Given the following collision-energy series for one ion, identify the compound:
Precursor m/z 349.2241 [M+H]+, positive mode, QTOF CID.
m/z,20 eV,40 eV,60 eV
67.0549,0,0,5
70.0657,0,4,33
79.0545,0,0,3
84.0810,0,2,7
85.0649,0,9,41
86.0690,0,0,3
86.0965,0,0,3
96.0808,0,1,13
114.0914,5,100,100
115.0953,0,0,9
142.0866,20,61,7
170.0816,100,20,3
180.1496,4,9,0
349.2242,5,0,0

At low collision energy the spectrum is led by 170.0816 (C8H12NO3+); at high energy, 114.0914 (C6H12NO+) takes over.
Fragments	170.0816 C8H12NO3+; 142.0866 C7H12NO2+; 114.0914 C6H12NO+; 96.0808 C6H10N+; 85.0649 C5H9O+; 70.0657 C4H8N+
Formula	C18H28N4O3
Name	1-{2-[4-(1-ethyl-1H-pyrazol-5-yl)piperidin-1-yl]-2-oxoethyl}-3-hydroxyazepan-2-one
Smiles	CCn1nccc1C1CCN(C(=O)CN2CCCCC(O)C2=O)CC1
